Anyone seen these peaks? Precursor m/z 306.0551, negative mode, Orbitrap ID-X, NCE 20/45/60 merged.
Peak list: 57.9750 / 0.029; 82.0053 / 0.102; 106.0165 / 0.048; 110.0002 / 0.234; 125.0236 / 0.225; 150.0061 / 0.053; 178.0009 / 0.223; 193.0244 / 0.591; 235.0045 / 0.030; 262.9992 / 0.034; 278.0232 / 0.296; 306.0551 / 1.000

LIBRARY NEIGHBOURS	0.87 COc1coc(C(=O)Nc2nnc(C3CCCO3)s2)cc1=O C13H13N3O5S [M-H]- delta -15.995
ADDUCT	[M-H]-
CANDIDATE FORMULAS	C13H13N3O4S (-1.0 ppm), C7H12F3N3O7 (-1.2 ppm), C14H14NO5P (+4.6 ppm); 31 CHNOPSFCl formulas within 5 ppm
FORMULA	C13H13N3O4S
PRECURSOR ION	C13H12N3O4S-
NEUTRAL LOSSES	C2H4 (ethylene) to 278.0232
SMILES	COc1coc(C(=O)Nc2nnc(C3CCC3)s2)cc1=O
